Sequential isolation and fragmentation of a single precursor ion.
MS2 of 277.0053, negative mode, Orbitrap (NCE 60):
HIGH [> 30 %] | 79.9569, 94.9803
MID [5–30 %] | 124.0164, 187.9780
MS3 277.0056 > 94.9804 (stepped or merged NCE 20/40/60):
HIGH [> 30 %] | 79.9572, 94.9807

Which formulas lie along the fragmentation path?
C6H13O8S2- -(C5H10O5S)-> CH3O3S-
- Which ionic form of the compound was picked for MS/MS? [M-H]-
- Formula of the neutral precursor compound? C6H14O8S2
- Resolved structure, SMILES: O=S(C)(=O)OCC(O)C(O)COS(C)(=O)=O
- Identity: Treosulfan
